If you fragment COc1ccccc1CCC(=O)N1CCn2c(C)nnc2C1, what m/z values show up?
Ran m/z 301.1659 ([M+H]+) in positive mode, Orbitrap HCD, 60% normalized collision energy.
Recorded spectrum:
minor, 0-5%	42.034; 79.054; 107.049; 110.071; 122.071
intermediate, 5-30%	44.049; 56.049; 84.055; 93.070; 96.055; 105.070; 109.064; 119.060; 135.080; 137.082
dominant, 30-100%	91.054; 114.066; 121.064; 139.098
